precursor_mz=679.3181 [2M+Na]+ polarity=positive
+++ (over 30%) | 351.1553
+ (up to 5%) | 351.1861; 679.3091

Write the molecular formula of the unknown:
C16H20N6O2
Instrument:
Bruker timsTOF Pro 2
CE:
20 eV
Collision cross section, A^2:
263.7
